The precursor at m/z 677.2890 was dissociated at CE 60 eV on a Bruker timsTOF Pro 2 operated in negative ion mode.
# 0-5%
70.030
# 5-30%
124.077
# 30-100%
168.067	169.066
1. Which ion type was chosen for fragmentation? [2M-H]-
2. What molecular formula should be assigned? C20H21NO4
3. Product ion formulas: 169.066 C12H9O-; 168.067 C8H10NO3-; 124.077 C7H10NO-
4. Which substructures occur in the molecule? carboxylic acid, amide, benzene ring, pyrrolidine
5. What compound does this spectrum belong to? 1-(3-{[1,1'-biphenyl]-2-yloxy}propanoyl)pyrrolidine-3-carboxylic acid
6. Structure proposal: O=C(O)C1CCN(C(=O)CCOc2ccccc2-c2ccccc2)C1
